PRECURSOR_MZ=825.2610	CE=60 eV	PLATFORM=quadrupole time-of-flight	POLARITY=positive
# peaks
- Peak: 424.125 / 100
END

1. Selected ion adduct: [2M+Na]+
2. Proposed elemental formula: C21H18F3N3O2
